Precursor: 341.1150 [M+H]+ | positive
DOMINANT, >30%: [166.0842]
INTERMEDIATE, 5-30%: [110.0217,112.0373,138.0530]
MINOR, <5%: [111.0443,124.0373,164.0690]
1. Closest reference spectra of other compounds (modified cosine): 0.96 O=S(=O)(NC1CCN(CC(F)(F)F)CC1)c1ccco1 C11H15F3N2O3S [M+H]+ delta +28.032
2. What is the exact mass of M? 340.1068
3. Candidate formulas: C12H22Cl2N4O3 (+2.4 ppm), C13H19F3N2O3S (+2.6 ppm), C12H25N2O3PS2 (+9.7 ppm); 87 CHNOPSFCl formulas within 10 ppm
4. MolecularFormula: C13H19F3N2O3S
5. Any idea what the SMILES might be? Cc1cc(S(=O)(=O)NC2CCN(CC(F)(F)F)CC2)c(C)o1
6. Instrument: Bruker timsTOF Pro 2
7. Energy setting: 40 eV
8. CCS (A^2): 170.5
